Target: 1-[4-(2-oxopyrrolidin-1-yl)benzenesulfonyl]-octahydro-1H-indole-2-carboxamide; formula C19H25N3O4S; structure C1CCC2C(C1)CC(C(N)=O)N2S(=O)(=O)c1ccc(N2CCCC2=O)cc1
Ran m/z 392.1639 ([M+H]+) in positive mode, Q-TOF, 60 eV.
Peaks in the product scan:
# mz  relative abundance
104.050  13
105.070  4
115.055  8
117.058  12
132.045  17
132.082  7
160.076  100
176.071  28
CCS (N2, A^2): 190.1
